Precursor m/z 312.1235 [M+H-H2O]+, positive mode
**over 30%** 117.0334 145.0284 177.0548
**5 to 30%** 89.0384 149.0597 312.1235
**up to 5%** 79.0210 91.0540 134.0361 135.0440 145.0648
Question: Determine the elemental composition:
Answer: C18H19NO5
Question: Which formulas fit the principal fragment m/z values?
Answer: 177.0548 C10H9O3+, 145.0284 C9H5O2+, 117.0334 C8H5O+
Question: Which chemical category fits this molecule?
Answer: Hydroxycinnamic acids and derivatives
Question: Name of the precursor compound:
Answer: N-Feruloyloctopamine
Question: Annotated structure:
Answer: COc1cc(C=CC(=O)NCC(O)c2ccc(O)cc2)ccc1O
Question: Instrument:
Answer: Orbitrap ID-X
Question: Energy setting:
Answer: stepped or merged NCE 15/20/60
